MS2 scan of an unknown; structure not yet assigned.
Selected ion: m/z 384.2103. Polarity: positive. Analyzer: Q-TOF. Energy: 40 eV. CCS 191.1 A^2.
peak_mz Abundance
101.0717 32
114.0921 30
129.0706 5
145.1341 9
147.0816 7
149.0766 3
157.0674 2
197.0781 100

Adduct [M+H]+ -> M = 384.2103 - 1.0073 = 383.2030 Da
The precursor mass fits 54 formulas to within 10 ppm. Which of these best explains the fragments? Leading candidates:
C14H25N9O4 +0.2 ppm, 100%
C19H27F2N3O3 +2.5 ppm, 100%
C12H30FN9S2 -5.1 ppm, 96%
C22H26FN3O2 +5.5 ppm, 100%
C18H29N3O6 -6.8 ppm, 97%
Equal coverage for C19H27F2N3O3 and C14H25N9O4 in the MS/MS; the formula we report is C19H27F2N3O3 (+2.5 ppm, RDBE 7).
Subformula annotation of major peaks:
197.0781 C11H11F2O+, loss of C8H17N3O2
145.1341 C7H17N2O+, loss of C12H11F2NO2
114.0921 C6H12NO+, loss of C13H16F2N2O2
101.0717 C4H9N2O+, loss of C15H19F2NO2
Fragment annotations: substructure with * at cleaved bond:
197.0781 *C1CCCc2cc(OC(F)F)ccc21
145.1341 *N(C)CCN1CCOCC1
114.0921 *CCN1CCOCC1
101.0717 *CCN(C)C(=O)N*
With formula C19H27F2N3O3, the structure that explains the spectrum is CN(CCN1CCOCC1)C(=O)NC1CCCc2cc(OC(F)F)ccc21.
